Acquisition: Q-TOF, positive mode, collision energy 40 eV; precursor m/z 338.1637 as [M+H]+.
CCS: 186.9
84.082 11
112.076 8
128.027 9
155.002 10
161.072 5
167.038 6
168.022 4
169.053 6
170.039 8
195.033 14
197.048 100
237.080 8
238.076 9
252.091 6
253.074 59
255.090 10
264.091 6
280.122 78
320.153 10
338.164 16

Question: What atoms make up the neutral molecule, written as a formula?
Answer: C17H24ClN3O2
Question: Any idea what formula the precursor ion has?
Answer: C17H25ClN3O2+
Question: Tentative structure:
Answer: C1CCCCN1C(=O)c1cnc(N2CC(C)OC(C)C2)c(Cl)c1
Question: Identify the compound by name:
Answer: 4-[3-chloro-5-(piperidine-1-carbonyl)pyridin-2-yl]-2,6-dimethylmorpholine
